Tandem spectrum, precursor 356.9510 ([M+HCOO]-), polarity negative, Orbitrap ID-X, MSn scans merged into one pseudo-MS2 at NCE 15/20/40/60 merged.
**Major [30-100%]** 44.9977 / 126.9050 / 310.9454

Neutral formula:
C8H10ClIN2O
Which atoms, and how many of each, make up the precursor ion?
C9H11ClIN2O3-
Hallmark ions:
126.9050 = iodide
Structure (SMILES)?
CC(CO)Nc1cc(I)c(Cl)cn1
